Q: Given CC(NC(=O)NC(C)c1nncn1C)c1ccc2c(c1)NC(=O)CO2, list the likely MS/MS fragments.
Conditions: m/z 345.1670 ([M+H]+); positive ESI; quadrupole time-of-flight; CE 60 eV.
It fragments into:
m/z | интенсивность | отнесение
84.056 | 999 | C3H6N3+
91.056 | 631 | C7H7+
103.055 | 132 | C8H7+
106.065 | 101 | C7H8N+
110.072 | 266 | C5H8N3+
119.050 | 353 | C8H7O+
120.081 | 199 | C8H10N+
130.066 | 62 | C9H8N+
131.050 | 53 | C9H7O+
133.053 | 86 | C6H5N4+
148.076 | 313 | C9H10NO+
176.072 | 411 | C10H10NO2+
CCS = 172.3
